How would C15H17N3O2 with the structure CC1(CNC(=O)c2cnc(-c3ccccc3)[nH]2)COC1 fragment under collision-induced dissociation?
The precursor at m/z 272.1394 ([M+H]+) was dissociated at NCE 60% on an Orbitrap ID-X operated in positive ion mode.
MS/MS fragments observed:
tall	116.0493 / 189.0659
medium	143.0603 [C9H7N2+] / 170.0713 [C10H8N3+] / 171.0553 [C10H7N2O+]
short	43.0178 [C2H3O+] / 128.0494 [C9H6N+]
